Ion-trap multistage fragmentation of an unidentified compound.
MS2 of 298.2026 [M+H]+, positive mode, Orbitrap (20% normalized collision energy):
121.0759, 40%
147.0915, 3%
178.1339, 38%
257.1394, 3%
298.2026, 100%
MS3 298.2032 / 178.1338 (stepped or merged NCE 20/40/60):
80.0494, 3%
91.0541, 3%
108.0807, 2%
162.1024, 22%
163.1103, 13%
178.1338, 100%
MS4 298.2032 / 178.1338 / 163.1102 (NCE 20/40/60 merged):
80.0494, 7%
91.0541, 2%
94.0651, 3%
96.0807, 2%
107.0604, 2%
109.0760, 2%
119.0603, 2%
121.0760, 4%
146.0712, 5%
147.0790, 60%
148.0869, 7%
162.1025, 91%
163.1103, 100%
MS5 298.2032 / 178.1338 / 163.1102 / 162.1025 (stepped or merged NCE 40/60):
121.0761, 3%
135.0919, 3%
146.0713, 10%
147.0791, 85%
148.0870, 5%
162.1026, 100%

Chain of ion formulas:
C17H24N5+, minus C7H8N2 gives C10H16N3+, minus CH3 gives C9H13N3+, minus H gives C9H12N3+
Question: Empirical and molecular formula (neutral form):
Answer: C17H23N5
Question: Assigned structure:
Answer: CCc1cc(CC)nc(N2CCN(c3ccccn3)CC2)n1
